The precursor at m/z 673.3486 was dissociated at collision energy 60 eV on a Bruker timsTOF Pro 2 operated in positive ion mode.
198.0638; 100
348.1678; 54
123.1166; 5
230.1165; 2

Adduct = [2M+Na]+
Neutral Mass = 325.1790
Formula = C19H23N3O2
Groups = amide; benzene ring
Smiles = CC(C)=CC1C(C(=O)NCc2nc(-c3ccccc3)no2)C1(C)C
